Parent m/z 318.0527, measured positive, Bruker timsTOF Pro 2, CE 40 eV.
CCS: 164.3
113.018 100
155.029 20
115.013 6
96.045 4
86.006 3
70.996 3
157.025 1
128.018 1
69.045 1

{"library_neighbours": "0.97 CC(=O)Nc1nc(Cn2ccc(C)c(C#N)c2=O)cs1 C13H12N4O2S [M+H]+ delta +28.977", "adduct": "[M+H]+", "formula": "C12H10F3N3O2S", "fragments": "86.006 C3H4NS+", "name": "N-(4-{[2-oxo-3-(trifluoromethyl)-1,2-dihydropyridin-1-yl]methyl}-1,3-thiazol-2-yl)acetamide", "smiles": "CC(=O)Nc1nc(Cn2cccc(C(F)(F)F)c2=O)cs1"}
